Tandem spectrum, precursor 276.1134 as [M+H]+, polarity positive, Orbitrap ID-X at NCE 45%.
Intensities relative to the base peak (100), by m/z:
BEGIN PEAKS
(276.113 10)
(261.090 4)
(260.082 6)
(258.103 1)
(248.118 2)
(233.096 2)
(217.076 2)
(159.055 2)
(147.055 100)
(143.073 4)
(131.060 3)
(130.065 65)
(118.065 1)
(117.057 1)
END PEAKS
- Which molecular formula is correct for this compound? C17H13N3O
- What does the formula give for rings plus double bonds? 13
- Structural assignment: Cn1cc(C=C2C(=O)Nc3cccnc32)c2ccccc21
